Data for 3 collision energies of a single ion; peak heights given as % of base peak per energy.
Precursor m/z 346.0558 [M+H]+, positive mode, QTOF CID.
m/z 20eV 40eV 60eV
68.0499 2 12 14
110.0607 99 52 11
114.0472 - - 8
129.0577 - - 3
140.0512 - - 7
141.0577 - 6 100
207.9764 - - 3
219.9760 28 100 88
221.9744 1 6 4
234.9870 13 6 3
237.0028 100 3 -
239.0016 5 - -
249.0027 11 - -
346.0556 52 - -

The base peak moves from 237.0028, C10H10BrN2+, at the lowest energy to 141.0577, C10H7N+, at the highest.
{"fragments": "249.0027 C11H10BrN2+; 237.0028 C10H10BrN2+; 234.9870 C10H8BrN2+; 219.9760 C10H7BrN+; 141.0577 C10H7N+; 110.0607 C6H8NO+; 68.0499 C4H6N+", "formula": "C16H16BrN3O", "smiles": "Cc1noc(C)c1CNCc1cc(Br)cc2cccnc12", "name": "[(6-bromoquinolin-8-yl)methyl][(3,5-dimethyl-1,2-oxazol-4-yl)methyl]amine"}
